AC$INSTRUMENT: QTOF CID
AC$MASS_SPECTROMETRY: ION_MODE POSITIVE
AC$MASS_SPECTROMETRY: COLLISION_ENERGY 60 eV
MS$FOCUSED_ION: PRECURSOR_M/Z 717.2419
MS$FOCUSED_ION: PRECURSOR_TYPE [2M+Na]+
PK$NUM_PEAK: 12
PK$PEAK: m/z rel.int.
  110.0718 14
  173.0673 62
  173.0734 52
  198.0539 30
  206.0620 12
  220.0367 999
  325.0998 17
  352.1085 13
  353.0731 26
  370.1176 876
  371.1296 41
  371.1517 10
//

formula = C20H17N3O3
precursor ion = C40H34N6NaO6+
rdbe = 14
groups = amide, benzene ring, pyridine
smiles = NC(=O)C(NC(=O)c1ccc(-c2ccccc2)[nH]c1=O)c1ccccc1
